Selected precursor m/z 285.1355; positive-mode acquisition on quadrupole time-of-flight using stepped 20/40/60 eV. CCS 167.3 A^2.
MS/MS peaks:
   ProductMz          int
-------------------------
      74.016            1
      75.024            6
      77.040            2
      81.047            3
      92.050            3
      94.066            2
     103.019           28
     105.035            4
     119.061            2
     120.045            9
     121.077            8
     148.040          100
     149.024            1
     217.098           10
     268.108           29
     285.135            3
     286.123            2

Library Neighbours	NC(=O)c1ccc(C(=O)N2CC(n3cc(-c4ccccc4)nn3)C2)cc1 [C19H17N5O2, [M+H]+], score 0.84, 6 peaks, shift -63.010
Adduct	[M+H]+
Neutral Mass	284.1273
Candidate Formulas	C8H16N10S (+0.7 ppm), C15H16N4O2 (+3.2 ppm), C11H22ClFN2O3 (-7.3 ppm); 26 CHNOPSFCl formulas within 10 ppm
Formula	C15H16N4O2
Fragments	268.108 C15H14N3O2+, 217.098 C12H13N2O2+, 148.040 C8H6NO2+, 121.077 C7H9N2+, 120.045 C7H6NO+, 105.035 C7H5O+, 103.019 C7H3O+, 75.024 C6H3+
Diagnostic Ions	105.035 = benzoyl; 77.040 = phenyl
Smiles	c1n[nH]cc1C1CCCN1C(=O)c1ccc(C(N)=O)cc1
